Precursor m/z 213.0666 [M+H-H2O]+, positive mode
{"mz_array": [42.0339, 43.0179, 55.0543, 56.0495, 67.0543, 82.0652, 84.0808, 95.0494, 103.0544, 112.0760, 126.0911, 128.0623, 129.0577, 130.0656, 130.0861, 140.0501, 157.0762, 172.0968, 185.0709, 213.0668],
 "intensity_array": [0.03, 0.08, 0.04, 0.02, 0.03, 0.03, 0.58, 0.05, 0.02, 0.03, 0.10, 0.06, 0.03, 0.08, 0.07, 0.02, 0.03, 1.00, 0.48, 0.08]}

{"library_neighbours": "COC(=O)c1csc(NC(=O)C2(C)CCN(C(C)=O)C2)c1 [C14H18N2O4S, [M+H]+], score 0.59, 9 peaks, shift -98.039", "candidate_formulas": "C5H16ClN4O2P (-0.2 ppm), C12H10N2O3 (+3.2 ppm), C9H17ClF2S (-3.8 ppm), C11H15ClO3 (-4.7 ppm); 9 CHNOPSFCl formulas within 5 ppm", "formula": "C12H10N2O3", "precursor_ion": "C12H9N2O2+", "fragments": "185.0709 C11H9N2O+, 43.0179 C2H3O+", "smiles": "O=C(O)Cn1nc(-c2ccccc2)ccc1=O", "instrument": "Orbitrap ID-X", "collision_energy": "merged NCE 15/20/60"}
